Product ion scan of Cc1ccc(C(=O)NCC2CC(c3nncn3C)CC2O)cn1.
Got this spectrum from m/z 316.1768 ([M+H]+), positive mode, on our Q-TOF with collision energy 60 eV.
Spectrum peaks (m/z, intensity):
1) 92.050[999] = C6H6N+
2) 120.044[342] = C7H6NO+
3) 146.071[206] = C8H8N3+
4) 147.079[166]
5) 84.056[127] = C3H6N3+
6) 77.040[119] = C6H5+
7) 162.102[75] = C9H12N3+
8) 119.061[43] = C7H7N2+
